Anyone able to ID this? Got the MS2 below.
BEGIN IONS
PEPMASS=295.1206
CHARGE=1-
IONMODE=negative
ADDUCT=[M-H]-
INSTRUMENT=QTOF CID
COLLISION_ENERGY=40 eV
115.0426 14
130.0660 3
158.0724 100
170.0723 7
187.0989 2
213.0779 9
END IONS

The [M-H]- assignment implies a neutral mass of 295.1206 + 1.0073 = 296.1279 Da.
Of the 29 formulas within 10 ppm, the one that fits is C16H16N4O2 (+1.9 ppm, RDBE 11).
Candidate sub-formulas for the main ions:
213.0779 C11H9N4O-, loss of C5H6O
170.0723 C10H8N3-, loss of C6H7NO2
158.0724 C9H8N3-, loss of C7H7NO2
115.0426 C8H5N-, loss of C8H10N3O2
Portions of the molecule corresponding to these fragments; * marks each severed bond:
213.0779 *C(=O)NCCc1nc(-c2ccccc2)n[nH]1
170.0723 *CCc1nc(-c2ccccc2)n[nH]1
158.0724 *Cc1nc(-c2ccccc2)n[nH]1
We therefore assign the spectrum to Cc1ccoc1C(=O)NCCc1nc(-c2ccccc2)n[nH]1, a compound of formula C16H16N4O2.
